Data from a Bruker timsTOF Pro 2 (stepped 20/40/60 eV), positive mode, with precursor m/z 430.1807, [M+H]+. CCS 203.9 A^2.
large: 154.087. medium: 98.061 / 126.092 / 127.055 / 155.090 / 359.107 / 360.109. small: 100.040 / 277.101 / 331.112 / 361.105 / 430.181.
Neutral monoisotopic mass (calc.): 429.1722. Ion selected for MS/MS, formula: C22H28N3O4S+. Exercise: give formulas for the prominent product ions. 359.107 C18H19N2O4S+, 154.087 C8H12NO2+, 127.055 C10H7+, 126.092 C7H12NO+, 98.061 C5H8NO+. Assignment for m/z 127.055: C10H7+. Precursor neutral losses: C4H9N (pyrrolidine) to 359.107. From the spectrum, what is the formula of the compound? C22H27N3O4S. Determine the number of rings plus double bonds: 11. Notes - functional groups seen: amide; sulfonamide; benzene ring; piperazine; pyrrolidine. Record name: 1-[4-(naphthalene-2-sulfonyl)piperazin-1-yl]-4-(pyrrolidin-1-yl)butane-1,4-dione. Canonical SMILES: O=C(CCC(=O)N1CCN(S(=O)(=O)c2ccc3ccccc3c2)CC1)N1CCCC1.
